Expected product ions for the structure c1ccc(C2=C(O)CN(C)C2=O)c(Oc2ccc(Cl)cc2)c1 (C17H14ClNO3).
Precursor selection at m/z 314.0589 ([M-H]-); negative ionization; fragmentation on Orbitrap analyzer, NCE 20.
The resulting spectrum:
314.0580	999	C17H13ClNO3-
243.0208	504	C14H8ClO2-
126.9950	277	C6H4ClO-
256.0524	51	C15H11ClNO-
227.0259	44	C14H8ClO-
299.0343	22	C16H10ClNO3-
220.0161	20
